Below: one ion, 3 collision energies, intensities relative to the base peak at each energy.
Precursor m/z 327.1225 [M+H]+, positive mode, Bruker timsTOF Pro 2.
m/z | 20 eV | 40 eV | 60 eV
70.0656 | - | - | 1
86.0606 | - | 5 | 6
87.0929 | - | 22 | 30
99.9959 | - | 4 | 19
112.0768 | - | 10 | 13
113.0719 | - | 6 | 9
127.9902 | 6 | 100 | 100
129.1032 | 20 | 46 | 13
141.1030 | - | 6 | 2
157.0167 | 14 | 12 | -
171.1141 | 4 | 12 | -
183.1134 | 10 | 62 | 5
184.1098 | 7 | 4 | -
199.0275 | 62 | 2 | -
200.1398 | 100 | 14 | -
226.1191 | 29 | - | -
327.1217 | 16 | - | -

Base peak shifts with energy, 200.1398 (C9H18N3O2+) first, then 127.9902 (C5H3ClNO+) at the top of the ramp.
- What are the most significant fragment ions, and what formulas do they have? 226.1191 C10H16N3O3+; 200.1398 C9H18N3O2+; 199.0275 C8H8ClN2O2+; 183.1134 C9H15N2O2+; 171.1141 C8H15N2O2+; 157.0167 C6H6ClN2O+; 129.1032 C6H13N2O+; 127.9902 C5H3ClNO+
- Elemental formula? C14H19ClN4O3
- What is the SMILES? N1(C(C)=O)CCN(C(=O)CCNC(=O)c2cc(Cl)c[nH]2)CC1
